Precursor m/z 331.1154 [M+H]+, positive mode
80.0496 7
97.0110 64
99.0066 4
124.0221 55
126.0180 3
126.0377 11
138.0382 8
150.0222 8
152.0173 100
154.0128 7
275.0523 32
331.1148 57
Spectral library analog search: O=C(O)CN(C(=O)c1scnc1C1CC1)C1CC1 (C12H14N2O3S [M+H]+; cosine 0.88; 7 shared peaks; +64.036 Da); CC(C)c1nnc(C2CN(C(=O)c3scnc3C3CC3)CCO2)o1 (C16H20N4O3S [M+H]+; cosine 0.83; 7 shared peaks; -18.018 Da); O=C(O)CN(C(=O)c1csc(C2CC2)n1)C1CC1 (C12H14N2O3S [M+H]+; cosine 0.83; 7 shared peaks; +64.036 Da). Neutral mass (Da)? 330.1072. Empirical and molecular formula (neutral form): C14H22N2O3S2. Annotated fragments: 275.0523 C10H15N2O3S2+, 152.0173 C7H6NOS+, 150.0222 C4H8NO3S+, 126.0377 C6H8NS+, 124.0221 C6H6NS+, 80.0496 C5H6N+. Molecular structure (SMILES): CC(C)(C)N(CCS(C)(=O)=O)C(=O)c1scnc1C1CC1. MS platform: Bruker timsTOF Pro 2. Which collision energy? stepped 20/40/60 eV. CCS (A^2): 169.9.
